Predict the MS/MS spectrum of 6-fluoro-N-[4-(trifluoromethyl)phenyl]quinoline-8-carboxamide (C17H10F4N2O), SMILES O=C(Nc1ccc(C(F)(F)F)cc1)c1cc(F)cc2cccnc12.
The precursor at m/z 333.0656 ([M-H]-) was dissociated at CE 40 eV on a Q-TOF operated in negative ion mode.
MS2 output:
126.0341	7
146.0402	100
186.0154	15
333.0661	10
CCS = 174.5
